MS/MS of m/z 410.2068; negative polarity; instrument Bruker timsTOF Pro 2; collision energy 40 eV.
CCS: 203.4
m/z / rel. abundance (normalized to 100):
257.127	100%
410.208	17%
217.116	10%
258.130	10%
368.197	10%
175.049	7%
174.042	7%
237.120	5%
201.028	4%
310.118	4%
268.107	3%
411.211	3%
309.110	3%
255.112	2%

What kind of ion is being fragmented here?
[M-H]-
Formulas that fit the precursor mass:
C23H32ClF2NO (+0.1 ppm), C18H38ClN3OS2 (-1.0 ppm), C21H28F3N3O2 (+1.7 ppm), C14H31FN7O4P (-4.5 ppm), C22H34ClNO4 (-8.7 ppm); 75 CHNOPSFCl formulas within 10 ppm
Formula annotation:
C21H28F3N3O2
Formula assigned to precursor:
C21H27F3N3O2-
Major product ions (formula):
368.197 C19H25F3N3O-; 310.118 C15H15F3N3O-; 268.107 C13H13F3N3-; 257.127 C13H16F3N2-; 237.120 C13H15F2N2-; 201.028 C8H4F3N2O-; 175.049 C7H6F3N2-; 174.042 C7H5F3N2-
Tentative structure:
N(c1ccc(C(F)(F)F)cc1NC(=O)C1CCN(C(C)=O)CC1)C1CCCCC1
